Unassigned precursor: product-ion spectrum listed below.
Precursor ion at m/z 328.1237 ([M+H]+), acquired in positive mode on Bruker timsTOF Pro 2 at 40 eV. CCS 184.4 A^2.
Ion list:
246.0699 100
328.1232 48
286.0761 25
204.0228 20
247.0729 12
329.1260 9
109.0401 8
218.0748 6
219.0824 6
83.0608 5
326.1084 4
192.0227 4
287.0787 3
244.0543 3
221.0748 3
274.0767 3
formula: C16H17N5OS
smiles: Cn1nccc1C(=O)Nc1ccc2nc(N3CCCC3)sc2c1
name: 1-methyl-N-[2-(pyrrolidin-1-yl)-1,3-benzothiazol-6-yl]-1H-pyrazole-5-carboxamide
